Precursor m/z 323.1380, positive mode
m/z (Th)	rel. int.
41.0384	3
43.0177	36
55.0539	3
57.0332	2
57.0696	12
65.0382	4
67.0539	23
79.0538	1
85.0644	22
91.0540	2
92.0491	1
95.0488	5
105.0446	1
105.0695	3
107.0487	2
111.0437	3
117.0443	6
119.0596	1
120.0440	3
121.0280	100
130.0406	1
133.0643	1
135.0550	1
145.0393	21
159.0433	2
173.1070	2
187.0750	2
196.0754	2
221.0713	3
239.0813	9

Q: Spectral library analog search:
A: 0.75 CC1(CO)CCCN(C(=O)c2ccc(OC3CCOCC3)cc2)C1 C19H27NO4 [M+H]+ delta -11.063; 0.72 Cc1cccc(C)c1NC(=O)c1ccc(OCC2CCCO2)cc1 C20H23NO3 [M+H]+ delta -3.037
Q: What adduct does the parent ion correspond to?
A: [M+H]+
Q: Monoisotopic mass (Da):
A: 322.1317
Q: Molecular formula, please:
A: C19H18N2O3
Q: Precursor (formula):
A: C19H19N2O3+
Q: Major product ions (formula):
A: 239.0813 C14H11N2O2+; 145.0393 C8H5N2O+; 121.0280 C7H5O2+; 117.0443 C7H5N2+; 85.0644 C5H9O+; 67.0539 C5H7+; 57.0696 C4H9+; 43.0177 C2H3O+
Q: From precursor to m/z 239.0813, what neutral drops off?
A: C5H8O
Q: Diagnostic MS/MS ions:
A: 57.0696 = butyl cation
Q: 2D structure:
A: N#Cc1ccccc1NC(=O)c1ccc(OCC2CCCO2)cc1
Q: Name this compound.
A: N-(2-cyanophenyl)-4-(tetrahydro-2-furanylmethoxy)benzamide
Q: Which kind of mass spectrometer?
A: Orbitrap ID-X
Q: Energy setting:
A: NCE 60%
